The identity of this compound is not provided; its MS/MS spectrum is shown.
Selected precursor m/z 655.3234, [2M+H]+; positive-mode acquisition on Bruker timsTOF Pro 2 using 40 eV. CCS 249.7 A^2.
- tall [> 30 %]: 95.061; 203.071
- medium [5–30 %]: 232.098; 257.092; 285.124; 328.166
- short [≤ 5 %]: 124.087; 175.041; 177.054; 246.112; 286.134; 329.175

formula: C18H21N3O3
smiles: CCOc1cccc2c1OCC(C(=O)N(C)Cc1cnn(C)c1)=C2
name: 8-ethoxy-N-methyl-N-[(1-methyl-1H-pyrazol-4-yl)methyl]-2H-chromene-3-carboxamide
